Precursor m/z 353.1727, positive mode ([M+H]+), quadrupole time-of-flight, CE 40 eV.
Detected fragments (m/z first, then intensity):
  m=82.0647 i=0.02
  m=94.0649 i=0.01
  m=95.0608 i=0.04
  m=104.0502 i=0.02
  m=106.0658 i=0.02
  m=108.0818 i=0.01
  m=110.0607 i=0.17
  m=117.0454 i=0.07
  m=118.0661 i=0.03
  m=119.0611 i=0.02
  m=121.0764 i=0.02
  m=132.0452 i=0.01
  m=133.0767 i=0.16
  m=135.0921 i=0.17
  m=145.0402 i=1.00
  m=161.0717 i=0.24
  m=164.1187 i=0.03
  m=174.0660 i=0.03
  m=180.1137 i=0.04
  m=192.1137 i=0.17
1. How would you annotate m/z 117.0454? C7H5N2+
2. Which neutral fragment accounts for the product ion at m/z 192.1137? C8H7N3O
3. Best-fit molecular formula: C18H20N6O2
4. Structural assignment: CN1C(=O)CC(CNC(=O)c2cccc3[nH]cnc23)C1c1cnn(C)c1
